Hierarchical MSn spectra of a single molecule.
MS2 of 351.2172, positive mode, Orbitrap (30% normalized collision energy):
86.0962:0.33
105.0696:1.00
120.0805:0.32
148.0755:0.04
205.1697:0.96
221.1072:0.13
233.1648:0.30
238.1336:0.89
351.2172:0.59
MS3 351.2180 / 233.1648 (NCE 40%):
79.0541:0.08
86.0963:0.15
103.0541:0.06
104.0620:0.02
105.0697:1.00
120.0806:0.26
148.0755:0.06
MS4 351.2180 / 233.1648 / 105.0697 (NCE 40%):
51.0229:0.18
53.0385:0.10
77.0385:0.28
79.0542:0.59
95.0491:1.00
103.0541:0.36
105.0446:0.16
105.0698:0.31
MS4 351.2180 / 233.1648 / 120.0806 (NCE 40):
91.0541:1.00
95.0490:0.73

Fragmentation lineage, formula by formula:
C21H27N4O+, minus C7H6N2 gives C14H21N2O+, minus C6H12N2O gives C8H9+
C21H27N4O+, minus C7H6N2 gives C14H21N2O+, minus C6H11NO gives C8H10N+
Question: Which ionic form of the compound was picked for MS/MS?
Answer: [M+H]+
Question: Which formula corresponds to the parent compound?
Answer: C21H26N4O
Question: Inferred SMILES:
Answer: c1cccc2ncn(Cc3cccc(CNC(=O)C(N)C(C)(C)C)c3)c12
